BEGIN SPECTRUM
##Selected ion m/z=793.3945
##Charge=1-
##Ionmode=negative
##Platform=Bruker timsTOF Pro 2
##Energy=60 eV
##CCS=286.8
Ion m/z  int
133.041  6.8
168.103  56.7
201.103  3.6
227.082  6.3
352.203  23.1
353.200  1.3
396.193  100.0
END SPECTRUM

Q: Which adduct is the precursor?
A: [2M-H]-
Q: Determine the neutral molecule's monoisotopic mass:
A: 397.2002
Q: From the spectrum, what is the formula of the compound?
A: C22H27N3O4
Q: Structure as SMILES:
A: O=C(O)C1CC2CCCCC2N1C(=O)C1CCN(c2nc3ccccc3o2)CC1
